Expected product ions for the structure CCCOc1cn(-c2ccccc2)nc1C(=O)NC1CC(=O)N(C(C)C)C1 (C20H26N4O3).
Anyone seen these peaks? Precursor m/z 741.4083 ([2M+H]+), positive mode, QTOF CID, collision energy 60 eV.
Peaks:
```
84.0446,3 (C4H6NO+)
126.0919,25 (C7H12NO+)
187.0511,3 (C10H7N2O2+)
201.1025,5 (C12H13N2O+)
229.0979,100 (C13H13N2O2+)
246.1241,10 (C13H16N3O2+)
371.2081,4 (C20H27N4O3+)
```
